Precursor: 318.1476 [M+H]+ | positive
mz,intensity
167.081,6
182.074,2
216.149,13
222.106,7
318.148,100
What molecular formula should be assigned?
C16H20ClN5
Composition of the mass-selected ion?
C16H21ClN5+
Which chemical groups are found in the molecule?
piperidine, pyrrolidine, pyrazole, pyrimidine, aryl chloride
Write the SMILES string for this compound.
c1c(Cl)cnn1C1CC2CCC(C1)N2c1ncnc(C)c1C
MS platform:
Orbitrap ID-X
CE:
NCE 20
